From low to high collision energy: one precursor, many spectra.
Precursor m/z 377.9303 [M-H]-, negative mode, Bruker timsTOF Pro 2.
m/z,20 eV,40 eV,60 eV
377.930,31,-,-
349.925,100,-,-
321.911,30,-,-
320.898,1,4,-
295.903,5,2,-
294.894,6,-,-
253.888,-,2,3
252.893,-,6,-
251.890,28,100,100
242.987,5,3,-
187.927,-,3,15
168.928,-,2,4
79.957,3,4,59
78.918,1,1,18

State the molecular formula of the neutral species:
C9H7BrFN5O4S
Any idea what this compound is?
5-bromo-2-fluoro-3-[(2-methyl-2H-1,2,3,4-tetrazol-5-yl)sulfamoyl]benzoic acid
Any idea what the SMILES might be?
Cn1nnc(NS(=O)(=O)c2cc(Br)cc(C(=O)O)c2F)n1
